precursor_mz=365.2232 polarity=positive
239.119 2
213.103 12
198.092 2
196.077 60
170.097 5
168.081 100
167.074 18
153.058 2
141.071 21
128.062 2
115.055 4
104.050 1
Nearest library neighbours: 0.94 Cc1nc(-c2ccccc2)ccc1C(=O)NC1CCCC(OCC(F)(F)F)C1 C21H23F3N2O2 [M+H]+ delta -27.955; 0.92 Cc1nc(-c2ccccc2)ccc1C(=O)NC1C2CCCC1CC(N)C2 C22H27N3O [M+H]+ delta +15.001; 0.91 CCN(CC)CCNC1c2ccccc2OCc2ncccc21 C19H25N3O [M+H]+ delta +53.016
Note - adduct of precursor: [M+H]+
Formula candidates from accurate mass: C10H27F3N8O3 (+0.3 ppm), C23H28N2O2 (+2.3 ppm), C13H29FN8OS (-2.7 ppm), C17H30F2N2O4 (-4.0 ppm), C16H25FN8O (+6.6 ppm); 33 CHNOPSFCl formulas within 10 ppm
What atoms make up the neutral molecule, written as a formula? C23H28N2O2
Report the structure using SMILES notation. Cc1nc(-c2ccccc2)ccc1C(=O)NC1CCOC2(CCCCC2)C1
Instrument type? Bruker timsTOF Pro 2
Energy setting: 60 eV
Collision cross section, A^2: 203.9
